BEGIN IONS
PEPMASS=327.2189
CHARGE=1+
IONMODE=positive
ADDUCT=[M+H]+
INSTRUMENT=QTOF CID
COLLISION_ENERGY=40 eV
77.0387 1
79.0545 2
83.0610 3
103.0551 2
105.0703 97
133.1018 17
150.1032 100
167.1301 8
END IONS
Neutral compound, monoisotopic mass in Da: 326.2107
Annotated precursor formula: C19H27N4O+
Fragmentation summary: 150.1032 C8H12N3+, 133.1018 C10H13+, 105.0703 C8H9+
Formula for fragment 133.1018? C10H13+
For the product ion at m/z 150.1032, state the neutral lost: C11H15NO
Formula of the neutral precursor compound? C19H26N4O
How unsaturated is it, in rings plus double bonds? 9
Detected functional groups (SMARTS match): amide, benzene ring
Inferred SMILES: CCc1nc2n(n1)CCCC2NC(=O)C(C)Cc1ccc(C)cc1
